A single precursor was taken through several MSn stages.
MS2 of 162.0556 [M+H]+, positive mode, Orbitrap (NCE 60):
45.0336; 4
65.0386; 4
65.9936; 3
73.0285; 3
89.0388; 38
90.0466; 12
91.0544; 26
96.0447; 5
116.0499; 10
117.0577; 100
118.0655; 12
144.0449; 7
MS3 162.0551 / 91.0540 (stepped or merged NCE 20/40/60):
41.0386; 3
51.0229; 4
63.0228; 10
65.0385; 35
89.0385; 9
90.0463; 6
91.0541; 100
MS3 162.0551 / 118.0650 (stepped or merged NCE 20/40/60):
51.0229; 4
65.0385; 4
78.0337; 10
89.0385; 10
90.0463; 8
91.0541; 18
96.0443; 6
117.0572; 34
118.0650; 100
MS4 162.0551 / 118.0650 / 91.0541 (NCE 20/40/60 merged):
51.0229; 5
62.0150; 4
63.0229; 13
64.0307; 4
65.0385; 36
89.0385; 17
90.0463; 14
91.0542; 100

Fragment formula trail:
C9H8NO2+, minus CO2 gives C8H8N+, minus CHN gives C7H7+
Based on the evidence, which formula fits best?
C9H7NO2
Identity:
Indolizine-1-carboxylic acid
Candidate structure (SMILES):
c12ccccn1ccc2C(=O)O
